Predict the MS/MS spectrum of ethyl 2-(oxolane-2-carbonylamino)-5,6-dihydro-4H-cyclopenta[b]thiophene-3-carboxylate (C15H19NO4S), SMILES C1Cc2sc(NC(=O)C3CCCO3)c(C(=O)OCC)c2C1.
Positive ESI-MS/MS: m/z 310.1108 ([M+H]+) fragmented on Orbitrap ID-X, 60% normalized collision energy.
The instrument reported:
41.0385 5 C3H5+
43.0541 6 C3H7+
71.0489 100 C4H7O+
123.0261 10 C7H7S+
133.0505 7
138.0370 6 C7H8NS+
139.0209 4 C7H7OS+
159.0663 31
166.0320 41 C8H8NOS+
175.0613 21
184.0426 8 C8H10NO2S+
192.0112 13 C9H6NO2S+
218.0634 6 C12H12NOS+
